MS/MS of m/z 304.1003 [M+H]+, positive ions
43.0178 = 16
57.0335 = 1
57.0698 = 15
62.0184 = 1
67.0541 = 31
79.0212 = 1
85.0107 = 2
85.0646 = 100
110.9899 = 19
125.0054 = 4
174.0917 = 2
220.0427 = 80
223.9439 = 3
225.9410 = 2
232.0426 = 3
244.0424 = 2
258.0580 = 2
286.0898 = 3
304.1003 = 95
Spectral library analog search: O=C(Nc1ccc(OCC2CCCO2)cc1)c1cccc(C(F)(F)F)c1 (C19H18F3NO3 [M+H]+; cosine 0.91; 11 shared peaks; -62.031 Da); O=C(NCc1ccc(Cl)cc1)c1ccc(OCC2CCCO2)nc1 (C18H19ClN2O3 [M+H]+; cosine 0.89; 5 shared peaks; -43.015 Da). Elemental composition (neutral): C16H17NO3S. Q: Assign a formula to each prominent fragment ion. 220.0427 C11H10NO2S+; 85.0646 C5H9O+; 67.0541 C5H7+. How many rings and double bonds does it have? 9. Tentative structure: O=C(Nc1ccc(OCC2CCCO2)cc1)c1cccs1. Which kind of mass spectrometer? Orbitrap ID-X. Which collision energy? NCE 20%.
